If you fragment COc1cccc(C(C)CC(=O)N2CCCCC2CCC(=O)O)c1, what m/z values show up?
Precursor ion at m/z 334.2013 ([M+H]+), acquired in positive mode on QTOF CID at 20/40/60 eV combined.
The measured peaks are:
Low abundance (up to 5%): 81.0702	91.0547	120.0571	122.0966	138.0916	177.0913
Less abundant (5 to 30%): 77.0389	79.0544	103.0546	105.0702	121.0650	334.2016
Abundant (over 30%): 135.0808	140.1074	158.1180
